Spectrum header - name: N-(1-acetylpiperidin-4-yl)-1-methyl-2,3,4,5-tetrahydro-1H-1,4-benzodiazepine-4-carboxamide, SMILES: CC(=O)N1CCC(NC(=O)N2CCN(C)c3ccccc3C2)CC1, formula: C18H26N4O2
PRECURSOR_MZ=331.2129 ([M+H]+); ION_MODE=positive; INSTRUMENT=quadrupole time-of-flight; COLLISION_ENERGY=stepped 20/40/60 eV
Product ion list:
[189.103, 9]
[163.124, 100]
[146.097, 36]
[134.097, 22]
[132.081, 6]
[131.073, 11]
[120.082, 12]
[118.066, 3]
Collision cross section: 170.1
